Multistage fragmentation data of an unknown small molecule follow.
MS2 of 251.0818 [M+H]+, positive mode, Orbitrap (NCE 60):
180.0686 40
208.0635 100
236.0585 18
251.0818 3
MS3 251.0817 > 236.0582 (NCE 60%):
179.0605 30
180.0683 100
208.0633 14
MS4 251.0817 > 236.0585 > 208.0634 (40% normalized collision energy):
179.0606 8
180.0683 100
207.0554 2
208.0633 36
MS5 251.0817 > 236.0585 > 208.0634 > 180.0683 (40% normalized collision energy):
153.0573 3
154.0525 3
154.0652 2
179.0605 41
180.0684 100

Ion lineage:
C15H11N2O2+ -(CH3)-> C14H8N2O2+ -(CO)-> C13H8N2O+ -(CO)-> C12H8N2+
formula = C15H10N2O2
smiles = COc1ccc2c3ccnc4ccc(=O)n(c2c1)c43
name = 9-Methoxycanthin-6-one
main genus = Eurycoma
